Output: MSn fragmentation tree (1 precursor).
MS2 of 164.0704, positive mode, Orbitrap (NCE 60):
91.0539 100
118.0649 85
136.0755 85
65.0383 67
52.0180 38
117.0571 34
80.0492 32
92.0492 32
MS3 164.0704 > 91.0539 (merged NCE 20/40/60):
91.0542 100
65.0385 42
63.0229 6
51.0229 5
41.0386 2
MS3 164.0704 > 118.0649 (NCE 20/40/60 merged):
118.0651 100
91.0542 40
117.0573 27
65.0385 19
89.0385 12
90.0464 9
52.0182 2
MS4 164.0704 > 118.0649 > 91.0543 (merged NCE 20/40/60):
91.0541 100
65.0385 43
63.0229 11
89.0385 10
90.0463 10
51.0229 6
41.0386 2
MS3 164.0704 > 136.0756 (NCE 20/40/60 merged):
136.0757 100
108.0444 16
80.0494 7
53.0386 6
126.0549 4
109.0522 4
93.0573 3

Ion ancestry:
C9H10NO2+ -(CH2O2)-> C8H8N+ -(CHN)-> C7H7+
C9H10NO2+ -(CO)-> C8H10NO+
adduct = [M+H]+
formula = C9H9NO2
smiles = O=C(O)c1cncc(C2CC2)c1
name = 5-cyclopropylnicotinic acid
